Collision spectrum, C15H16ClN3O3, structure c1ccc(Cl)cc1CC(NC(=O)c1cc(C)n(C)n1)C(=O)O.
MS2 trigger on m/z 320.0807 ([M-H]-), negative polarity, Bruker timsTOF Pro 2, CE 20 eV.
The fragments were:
Masse 125.0164 Int. 35 "C7H6Cl-", Masse 137.0161 Int. 5 "C8H6Cl-", Masse 138.0677 Int. 9 "C6H8N3O-", Masse 181.0064 Int. 53 "C9H6ClO2-", Masse 276.0916 Int. 16 "C14H15ClN3O-", Masse 320.0815 Int. 100 "C15H15ClN3O3-"
